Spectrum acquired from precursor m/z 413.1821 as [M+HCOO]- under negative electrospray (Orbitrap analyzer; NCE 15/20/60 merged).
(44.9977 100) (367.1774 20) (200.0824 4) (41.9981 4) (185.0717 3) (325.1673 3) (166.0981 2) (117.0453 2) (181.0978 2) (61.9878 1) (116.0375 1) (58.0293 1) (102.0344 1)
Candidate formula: C20H24N4O3
Write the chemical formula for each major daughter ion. 367.1774 C20H23N4O3-, 200.0824 C11H10N3O-, 41.9981 CNO-
From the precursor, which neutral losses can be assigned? CH2O2 (formic acid from the adduct) to 367.1774
Give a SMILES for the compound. CC(=O)NC(c1nc(-c2ccc(C(=O)NC3CC3)cc2)no1)C1CCCC1
